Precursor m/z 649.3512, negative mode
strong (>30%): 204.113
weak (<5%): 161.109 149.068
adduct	[2M-H]-
formula	C19H23N3O2
precursor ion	C38H45N6O4-
rdbe	10
groups	amide, phenol, benzene ring, pyrazole
smiles	Cc1cc(CNC(=O)C2C3CCC2(c2ccnn2C)C3)ccc1O
name	N-[(4-hydroxy-3-methylphenyl)methyl]-1-(1-methyl-1H-pyrazol-5-yl)bicyclo[2.1.1]hexane-5-carboxamide
instrument	Bruker timsTOF Pro 2
collision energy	60 eV
ccs	251.7
